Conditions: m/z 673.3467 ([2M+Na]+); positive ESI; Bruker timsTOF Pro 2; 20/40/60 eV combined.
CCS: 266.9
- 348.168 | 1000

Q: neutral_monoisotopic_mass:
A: 325.1790
Q: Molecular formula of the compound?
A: C19H23N3O2
Q: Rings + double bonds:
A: 10
